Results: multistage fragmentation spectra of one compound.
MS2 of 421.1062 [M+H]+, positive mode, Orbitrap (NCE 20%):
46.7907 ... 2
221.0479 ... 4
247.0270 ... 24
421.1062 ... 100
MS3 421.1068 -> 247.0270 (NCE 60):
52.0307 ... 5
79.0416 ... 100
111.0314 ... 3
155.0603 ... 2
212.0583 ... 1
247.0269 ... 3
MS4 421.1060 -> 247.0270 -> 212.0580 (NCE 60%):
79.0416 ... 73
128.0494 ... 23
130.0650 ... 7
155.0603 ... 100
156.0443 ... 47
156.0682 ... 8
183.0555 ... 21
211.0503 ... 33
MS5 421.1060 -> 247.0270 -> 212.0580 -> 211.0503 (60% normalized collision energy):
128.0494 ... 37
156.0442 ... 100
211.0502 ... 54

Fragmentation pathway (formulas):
C22H18ClN4O3+ -(C10H10N2O)-> C12H8ClN2O2+ -(Cl)-> C12H8N2O2+ -(H)-> C12H7N2O2+
Q: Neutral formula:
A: C22H17ClN4O3
Q: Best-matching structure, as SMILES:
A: N(C(=O)Cc1nn(C)c(=O)c2ccccc12)c1ccc(Oc2ccncc2)c(Cl)c1
Q: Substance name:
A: N-[3-chloro-4-(pyridin-4-yloxy)phenyl]-2-(3-methyl-4-oxo-3,4-dihydrophthalazin-1-yl)acetamide
